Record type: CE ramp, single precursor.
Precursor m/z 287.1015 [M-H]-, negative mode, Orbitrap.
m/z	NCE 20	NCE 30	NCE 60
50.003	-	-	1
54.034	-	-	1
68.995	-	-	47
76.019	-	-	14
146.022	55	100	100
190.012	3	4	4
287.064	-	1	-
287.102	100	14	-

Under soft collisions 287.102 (C13H14F3N2O2-) leads; under hard collisions 146.022 (C6H3F3N-) leads.
Interpreted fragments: 146.022 C6H3F3N-, 76.019 C5H2N-, 68.995 CF3-
What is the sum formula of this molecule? C13H15F3N2O2
What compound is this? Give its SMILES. c1cc(C(=O)NCC2CCCOC2)cnc1C(F)(F)F
